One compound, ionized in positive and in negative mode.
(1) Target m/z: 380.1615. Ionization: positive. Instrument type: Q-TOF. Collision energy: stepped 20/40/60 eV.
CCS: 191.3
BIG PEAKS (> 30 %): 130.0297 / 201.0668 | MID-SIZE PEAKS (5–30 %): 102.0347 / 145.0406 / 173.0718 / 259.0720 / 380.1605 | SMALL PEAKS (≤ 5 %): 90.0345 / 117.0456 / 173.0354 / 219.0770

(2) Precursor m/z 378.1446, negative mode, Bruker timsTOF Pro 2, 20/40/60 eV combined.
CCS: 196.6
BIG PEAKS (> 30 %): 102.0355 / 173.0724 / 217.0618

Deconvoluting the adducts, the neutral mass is 379.1542 from 380.1615 as [M+H]+, 379.1519 from 378.1446 as [M-H]-.
{"formula": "C21H21N3O4", "fragments": "from the [M+H]+ precursor, 201.0668 C11H9N2O2+; 173.0718 C10H9N2O+; 145.0406 C8H5N2O+; 130.0297 C8H4NO+; 102.0347 C7H4N+", "smiles": "N(C(=O)COC(=O)c1nn(CC)c(=O)c2ccccc12)c1cc(C)ccc1C"}
